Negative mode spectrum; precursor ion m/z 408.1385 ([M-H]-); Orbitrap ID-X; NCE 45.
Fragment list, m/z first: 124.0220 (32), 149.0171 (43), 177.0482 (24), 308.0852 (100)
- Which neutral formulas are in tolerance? C22H23N3O3S (-0.6 ppm), C23H16FN7 (+1.6 ppm), C15H23N9OS2 (-2.3 ppm), C17H23F4N3O2S (+2.6 ppm), C13H23F4N3O7 (-3.5 ppm); 72 CHNOPSFCl formulas within 5 ppm
- What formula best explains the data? C22H23N3O3S
- What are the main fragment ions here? 308.0852 C17H14N3OS-
- Which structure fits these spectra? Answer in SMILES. O(C(=O)N1CCc2cccc(C(=O)Nc3nc4ccccc4s3)c2C1)C(C)(C)C
